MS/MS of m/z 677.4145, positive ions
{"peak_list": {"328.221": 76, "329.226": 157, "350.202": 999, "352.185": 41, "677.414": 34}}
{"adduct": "[2M+Na]+", "formula": "C17H27F2N3O", "rdbe": "5", "groups": "amide; pyrazole", "smiles": "CCN(C(=O)Cc1c(C)nn(C(F)F)c1C)C1CCCCC1C", "instrument": "Bruker timsTOF Pro 2", "collision_energy": "20 eV", "ccs": "256.4"}
